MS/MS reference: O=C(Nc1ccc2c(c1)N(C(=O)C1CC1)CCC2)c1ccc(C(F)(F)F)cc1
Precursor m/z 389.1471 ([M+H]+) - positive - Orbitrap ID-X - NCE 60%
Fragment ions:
<x>69.0332 117.0569 122.0596 132.0804 144.0804 145.0256 148.0991 150.0909 162.0909 172.0364 172.0753 172.1118 173.0205 200.1063 253.0768 273.0831 293.0893 301.1133 303.1100 321.1203</x>
<abundance>35 3 46 26 11 10 5 49 21 4 11 8 100 4 10 24 39 3 6 24</abundance>
